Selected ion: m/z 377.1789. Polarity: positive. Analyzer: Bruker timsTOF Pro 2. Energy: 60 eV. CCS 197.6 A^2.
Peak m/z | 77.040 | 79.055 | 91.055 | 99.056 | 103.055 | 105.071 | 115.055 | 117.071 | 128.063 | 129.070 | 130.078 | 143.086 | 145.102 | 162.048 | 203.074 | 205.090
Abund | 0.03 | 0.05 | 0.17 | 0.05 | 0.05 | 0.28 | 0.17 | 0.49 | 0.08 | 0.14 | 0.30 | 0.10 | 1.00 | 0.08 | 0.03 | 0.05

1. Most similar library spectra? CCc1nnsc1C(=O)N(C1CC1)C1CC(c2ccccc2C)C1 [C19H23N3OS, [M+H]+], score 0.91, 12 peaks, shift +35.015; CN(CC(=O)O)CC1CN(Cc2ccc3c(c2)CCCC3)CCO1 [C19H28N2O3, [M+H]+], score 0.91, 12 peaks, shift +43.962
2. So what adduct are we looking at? [M+H]+
3. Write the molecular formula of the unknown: C19H22F2N4O2
4. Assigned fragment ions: 205.090 C7H11F2N4O+; 162.048 C5H6F2N3O+; 130.078 C5H9FN3+; 129.070 C10H9+
5. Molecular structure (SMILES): O=C(Cc1ccc2c(c1)CCCC2)N1CCn2c(nn(CC(F)F)c2=O)C1
